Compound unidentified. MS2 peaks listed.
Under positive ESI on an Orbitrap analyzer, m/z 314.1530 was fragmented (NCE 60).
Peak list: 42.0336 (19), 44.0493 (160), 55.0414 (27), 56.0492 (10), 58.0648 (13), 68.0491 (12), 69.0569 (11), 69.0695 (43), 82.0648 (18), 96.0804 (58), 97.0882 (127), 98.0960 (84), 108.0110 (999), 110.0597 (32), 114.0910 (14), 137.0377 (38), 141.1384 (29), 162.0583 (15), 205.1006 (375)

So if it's [M+H]+, the molecule itself is 314.1530 - 1.0073 = 313.1457 Da.
Elemental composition C14H23N3O3S (-0.9 ppm, RDBE 5), picked from 17 formulas within 5 ppm.
Interpreting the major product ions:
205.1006 C8H17N2O2S+, loss of C6H7NO
108.0110 C2H6NO2S+, loss of C12H18N2O
98.0960 C6H12N+, loss of C8H12N2O3S
97.0882 C6H11N+, loss of C8H13N2O3S
44.0493 C2H6N+, loss of C12H18N2O3S
Possible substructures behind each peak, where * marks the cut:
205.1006 *CC1CCN(S(=O)(=O)N(C)C)CC1
108.0110 *S(=O)(=O)N(C)C
98.0960 *CC1CCN(*)CC1
97.0882 *CC1CCN(*)CC1
What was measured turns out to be Cc1cccnc1OCC1CCN(S(=O)(=O)N(C)C)CC1, i.e. C14H23N3O3S.
